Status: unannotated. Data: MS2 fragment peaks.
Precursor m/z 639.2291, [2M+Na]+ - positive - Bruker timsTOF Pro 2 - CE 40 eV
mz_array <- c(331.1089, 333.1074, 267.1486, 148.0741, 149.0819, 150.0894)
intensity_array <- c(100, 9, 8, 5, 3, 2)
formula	C15H20N2O3S
smiles	C1(S(=O)(=O)N2CCc3ccccc32)CCCN(C(C)=O)C1
